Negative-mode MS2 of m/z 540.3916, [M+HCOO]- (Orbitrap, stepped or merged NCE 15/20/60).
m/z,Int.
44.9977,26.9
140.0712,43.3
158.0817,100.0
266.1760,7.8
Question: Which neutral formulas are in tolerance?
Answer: C30H57NS2 (+0.3 ppm), C30H49N5O (-0.6 ppm), C29H53NO5 (+2.1 ppm), C27H50FN5O2 (-2.9 ppm), C24H54ClN5O3 (+3.8 ppm); 14 CHNOPSFCl formulas within 5 ppm
Question: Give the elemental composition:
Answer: C29H53NO5
Question: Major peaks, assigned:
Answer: 266.1760 C15H24NO3-, 158.0817 C7H12NO3-, 140.0712 C7H10NO2-, 44.9977 CHO2-
Question: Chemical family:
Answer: Amino acids, peptides, and analogues
Question: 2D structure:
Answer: CCCCCCCCCCCC(CC1OC(=O)C1CCCCCC)OC(=O)C(CC(C)C)NC=O
Question: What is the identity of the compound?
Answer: orlistat
